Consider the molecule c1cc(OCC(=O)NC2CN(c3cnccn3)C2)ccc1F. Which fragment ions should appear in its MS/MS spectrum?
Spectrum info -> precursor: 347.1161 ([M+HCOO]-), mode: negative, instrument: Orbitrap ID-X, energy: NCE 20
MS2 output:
44.9977 | 92
95.0244 | 32
110.0408 | 36
111.0248 | 53
168.0458 | 1000
190.0611 | 27
243.1043 | 161
301.1097 | 642
